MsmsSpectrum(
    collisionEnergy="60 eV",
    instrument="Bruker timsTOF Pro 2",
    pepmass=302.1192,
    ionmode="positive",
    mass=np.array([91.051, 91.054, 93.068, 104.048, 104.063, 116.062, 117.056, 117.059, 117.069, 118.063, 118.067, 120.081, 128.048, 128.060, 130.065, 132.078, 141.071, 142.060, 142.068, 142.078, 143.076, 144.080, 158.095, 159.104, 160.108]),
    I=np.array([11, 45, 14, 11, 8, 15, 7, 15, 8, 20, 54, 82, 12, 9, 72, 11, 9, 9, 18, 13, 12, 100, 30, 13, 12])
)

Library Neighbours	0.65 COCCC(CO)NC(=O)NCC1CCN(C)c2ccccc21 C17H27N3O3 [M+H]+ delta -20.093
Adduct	[M+Na]+
Neutral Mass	279.1293
Candidate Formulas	C15H21NO2S (+2.4 ppm), C12H20ClF2N3 (-5.0 ppm), C10H22ClN5S (+5.5 ppm), C12H19F2NO4 (+6.3 ppm); 13 CHNOPSFCl formulas within 10 ppm
Formula	C15H21NO2S
Diagnostic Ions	91.054 = benzyl/tropylium
Smiles	CS(=O)(=O)Cc1ccccc1NCC1CC2CC2C1
